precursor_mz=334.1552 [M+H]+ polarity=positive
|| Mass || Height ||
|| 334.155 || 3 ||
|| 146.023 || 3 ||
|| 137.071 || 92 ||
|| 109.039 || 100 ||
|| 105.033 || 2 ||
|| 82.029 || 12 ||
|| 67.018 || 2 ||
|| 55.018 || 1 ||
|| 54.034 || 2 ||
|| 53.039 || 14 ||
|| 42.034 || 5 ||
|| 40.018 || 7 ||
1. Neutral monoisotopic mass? 333.1477
2. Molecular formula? C20H19N3O2
3. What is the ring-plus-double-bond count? 13
4. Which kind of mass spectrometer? Orbitrap ID-X, MSn scans merged into one pseudo-MS2
5. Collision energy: stepped or merged NCE 15/20/40/60
